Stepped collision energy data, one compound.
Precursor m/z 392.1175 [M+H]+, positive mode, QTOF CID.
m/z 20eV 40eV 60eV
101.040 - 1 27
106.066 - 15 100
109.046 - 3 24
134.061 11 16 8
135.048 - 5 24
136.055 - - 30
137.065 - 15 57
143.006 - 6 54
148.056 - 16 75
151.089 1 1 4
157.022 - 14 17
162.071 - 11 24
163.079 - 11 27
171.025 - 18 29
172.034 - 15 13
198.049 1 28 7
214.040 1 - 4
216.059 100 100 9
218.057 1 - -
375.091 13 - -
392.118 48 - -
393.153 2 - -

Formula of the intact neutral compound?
C19H19ClFN3O3
Library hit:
N-[(4-carbamoylphenyl)methyl]-2-(3-chloro-4-fluorophenyl)morpholine-4-carboxamide
Structure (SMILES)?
NC(=O)c1ccc(CNC(=O)N2CCOC(c3ccc(F)c(Cl)c3)C2)cc1
